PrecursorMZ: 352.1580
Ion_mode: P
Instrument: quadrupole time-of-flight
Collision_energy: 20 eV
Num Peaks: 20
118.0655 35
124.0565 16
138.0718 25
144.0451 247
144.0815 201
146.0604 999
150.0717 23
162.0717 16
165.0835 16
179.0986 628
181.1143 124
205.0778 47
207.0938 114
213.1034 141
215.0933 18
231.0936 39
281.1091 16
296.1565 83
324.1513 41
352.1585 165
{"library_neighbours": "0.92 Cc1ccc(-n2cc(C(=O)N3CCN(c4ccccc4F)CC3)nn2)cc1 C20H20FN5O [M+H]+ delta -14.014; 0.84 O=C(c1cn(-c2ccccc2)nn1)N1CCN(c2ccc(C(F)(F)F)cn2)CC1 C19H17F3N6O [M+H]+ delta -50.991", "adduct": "[M+H]+", "formula": "C19H18FN5O", "fragments": "207.0938 C11H12FN2O+, 205.0778 C11H10FN2O+, 181.1143 C10H14FN2+, 179.0986 C10H12FN2+, 118.0655 C8H8N+", "smiles": "O=C(c1cn(-c2ccccc2)nn1)N1CCN(c2ccccc2F)CC1"}
